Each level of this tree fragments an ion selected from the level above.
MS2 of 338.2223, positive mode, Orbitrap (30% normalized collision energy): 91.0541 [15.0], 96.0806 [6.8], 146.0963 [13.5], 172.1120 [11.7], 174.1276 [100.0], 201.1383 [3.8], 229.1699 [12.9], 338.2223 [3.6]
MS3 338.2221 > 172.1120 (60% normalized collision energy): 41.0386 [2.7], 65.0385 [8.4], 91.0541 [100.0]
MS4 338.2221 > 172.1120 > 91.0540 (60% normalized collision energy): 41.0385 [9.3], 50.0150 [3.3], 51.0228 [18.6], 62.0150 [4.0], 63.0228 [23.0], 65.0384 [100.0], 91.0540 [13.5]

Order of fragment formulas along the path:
C21H28N3O+ -(C9H14N2O)-> C12H14N+ -(C5H7N)-> C7H7+
Adduct: [M+H]+
Formula: C21H27N3O
Smiles: Cc1cc(OC2CN(C3CCN(Cc4ccccc4)CC3)C2)ccn1
Name: 4-{[1-(1-benzylpiperidin-4-yl)azetidin-3-yl]oxy}-2-methylpyridine
